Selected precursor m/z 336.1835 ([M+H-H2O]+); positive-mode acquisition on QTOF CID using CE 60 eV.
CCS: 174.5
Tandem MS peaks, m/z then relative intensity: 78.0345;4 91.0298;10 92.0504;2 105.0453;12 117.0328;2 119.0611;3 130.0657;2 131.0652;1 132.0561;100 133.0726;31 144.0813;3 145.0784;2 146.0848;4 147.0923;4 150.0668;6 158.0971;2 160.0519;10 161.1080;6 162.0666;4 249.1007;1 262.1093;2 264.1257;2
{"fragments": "161.1080 C10H13N2+; 160.0519 C8H6N3O+; 150.0668 C7H8N3O+; 146.0848 C9H10N2+; 132.0561 C7H6N3+; 105.0453 C6H5N2+; 91.0298 C5H3N2+; 78.0345 C5H4N+", "formula": "C19H23N5O2", "smiles": "COc1ccccc1N1CCN(C(=O)Nc2cnc(C3CC3)nc2)CC1"}
